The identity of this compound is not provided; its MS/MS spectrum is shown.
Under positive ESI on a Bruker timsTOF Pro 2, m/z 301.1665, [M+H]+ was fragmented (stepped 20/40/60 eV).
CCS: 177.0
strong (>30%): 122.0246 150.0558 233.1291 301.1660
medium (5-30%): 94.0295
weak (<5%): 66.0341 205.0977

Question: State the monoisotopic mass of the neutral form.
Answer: 300.1586
Question: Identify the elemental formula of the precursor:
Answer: C16H21N4O2+
Question: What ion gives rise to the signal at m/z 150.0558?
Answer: C8H8NO2+
Question: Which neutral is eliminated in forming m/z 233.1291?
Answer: C3H4N2
Question: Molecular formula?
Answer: C16H20N4O2
Question: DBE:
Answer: 9
Question: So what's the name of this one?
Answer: 2-ethoxy-5-[3-(1H-imidazol-1-yl)piperidine-1-carbonyl]pyridine
Question: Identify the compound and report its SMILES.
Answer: CCOc1ccc(C(=O)N2CCCC(n3ccnc3)C2)cn1
